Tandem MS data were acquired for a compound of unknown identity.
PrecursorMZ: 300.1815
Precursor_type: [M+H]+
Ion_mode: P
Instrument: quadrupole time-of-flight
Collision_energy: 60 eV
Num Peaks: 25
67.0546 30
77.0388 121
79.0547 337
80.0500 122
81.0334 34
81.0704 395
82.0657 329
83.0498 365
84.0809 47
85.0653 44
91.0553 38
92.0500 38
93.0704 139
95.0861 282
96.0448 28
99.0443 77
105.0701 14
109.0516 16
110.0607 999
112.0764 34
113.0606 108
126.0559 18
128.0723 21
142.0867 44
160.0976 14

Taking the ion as [M+H]+, the neutral mass is 300.1815 - 1.0073 = 299.1742 Da.
The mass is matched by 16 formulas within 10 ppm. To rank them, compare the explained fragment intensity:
C15H25NO5 +3.2 ppm, 99%
C13H22FN5O2 -5.1 ppm, 99%
C14H26N3O2P -6.8 ppm, 99%
C16H21N5O -1.3 ppm, 92%
Result: C15H25NO5 (+3.2 ppm, RDBE 4). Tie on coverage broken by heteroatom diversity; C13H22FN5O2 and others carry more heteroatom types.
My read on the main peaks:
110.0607 C6H8NO+, loss of C9H18O4
83.0498 C5H7O+, loss of C10H19NO4
82.0657 C5H8N+, loss of C10H18O5
81.0704 C6H9+, loss of C9H17NO5
79.0547 C6H7+, loss of C9H19NO5
Structural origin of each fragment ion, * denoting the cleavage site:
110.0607 *N1CCC(*)(COC)C1
83.0498 *C1CCC(C)O1
The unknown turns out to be 3-(methoxymethyl)-1-[3-(5-methyloxolan-2-yl)propanoyl]pyrrolidine-3-carboxylic acid; its formula is C15H25NO5 and its SMILES is C1CC(C)OC1CCC(=O)N1CCC(COC)(C(=O)O)C1.
